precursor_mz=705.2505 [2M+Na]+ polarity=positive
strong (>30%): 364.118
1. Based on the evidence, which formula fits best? C16H23NO5S
2. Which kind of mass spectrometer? Bruker timsTOF Pro 2
3. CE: 40 eV
4. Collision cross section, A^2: 253.0
